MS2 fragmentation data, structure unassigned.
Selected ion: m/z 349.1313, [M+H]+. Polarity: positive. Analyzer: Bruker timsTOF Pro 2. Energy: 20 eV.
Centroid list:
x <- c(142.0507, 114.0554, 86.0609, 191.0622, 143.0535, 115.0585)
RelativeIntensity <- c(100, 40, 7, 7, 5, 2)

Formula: C16H17FN4O4
Smiles: Cc1nc(C(NC(=O)CN2CCOCC2=O)c2ccccc2F)no1
